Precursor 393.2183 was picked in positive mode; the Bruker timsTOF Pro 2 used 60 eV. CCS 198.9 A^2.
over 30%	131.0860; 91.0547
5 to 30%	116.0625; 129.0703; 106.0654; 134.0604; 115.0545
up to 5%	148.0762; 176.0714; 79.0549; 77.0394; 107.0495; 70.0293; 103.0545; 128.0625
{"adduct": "[M+H]+", "formula": "C24H28N2O3", "smiles": "Cc1c(NC(=O)CC2CCCc3ccccc32)cccc1C(=O)N1CCOCC1"}
